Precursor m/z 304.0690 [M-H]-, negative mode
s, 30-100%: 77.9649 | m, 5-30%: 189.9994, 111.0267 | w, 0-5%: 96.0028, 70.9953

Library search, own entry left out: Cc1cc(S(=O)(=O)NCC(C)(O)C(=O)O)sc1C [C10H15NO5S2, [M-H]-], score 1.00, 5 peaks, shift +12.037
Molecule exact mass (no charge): 305.0756
Possible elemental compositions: C10H19ClF2NO3P (+1.2 ppm), C12H19NO4S2 (+2.4 ppm), C17H14ClF2N (-6.6 ppm), C8H12F5N5S (+9.6 ppm); 53 CHNOPSFCl formulas within 10 ppm
What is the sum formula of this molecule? C12H19NO4S2
Main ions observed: 189.9994 C6H8NO2S2-, 111.0267 C6H7S-, 77.9649 NO2S-
What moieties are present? carboxylic acid; sulfonamide; thiophene
Which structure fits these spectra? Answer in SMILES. Cc1cc(S(=O)(=O)NCC(C(=O)O)C(C)C)sc1C
Instrument: Bruker timsTOF Pro 2
Which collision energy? 60 eV
CCS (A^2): 179.2
